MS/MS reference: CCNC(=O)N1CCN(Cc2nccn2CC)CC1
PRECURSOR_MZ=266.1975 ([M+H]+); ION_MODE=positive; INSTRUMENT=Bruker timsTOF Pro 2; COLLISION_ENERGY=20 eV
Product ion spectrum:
strong (>30%): 109.0767 [C6H9N2+] 195.1608 [C10H19N4+]
medium (5-30%): 99.0923 [C5H11N2+] 170.1294 [C8H16N3O+] 266.1977 [C13H24N5O+]
